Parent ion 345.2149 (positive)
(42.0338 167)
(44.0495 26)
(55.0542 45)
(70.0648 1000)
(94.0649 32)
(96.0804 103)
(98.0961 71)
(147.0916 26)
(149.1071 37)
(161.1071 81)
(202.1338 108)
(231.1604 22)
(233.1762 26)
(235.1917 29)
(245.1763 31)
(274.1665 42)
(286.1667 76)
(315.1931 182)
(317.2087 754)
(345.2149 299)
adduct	[M+H]+
candidate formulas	C18H27F3N2O (+0.2 ppm), C16H24N8O (+0.9 ppm), C15H28F4N2O2 (-3.1 ppm), C14H29N6O2P (-3.9 ppm), C15H29ClN6O (-4.4 ppm); 13 CHNOPSFCl formulas within 5 ppm
formula	C16H24N8O
precursor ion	C16H25N8O+
fragments	202.1338 C12H16N3+, 161.1071 C10H13N2+, 96.0804 C6H10N+, 70.0648 C4H8N+, 42.0338 C2H4N+
smiles	Cc1nc(C2CCN(C)CC2)c2n1CCN(C(=O)Cn1cnnn1)C2
instrument	Orbitrap ID-X
collision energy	stepped or merged NCE 20/30/60
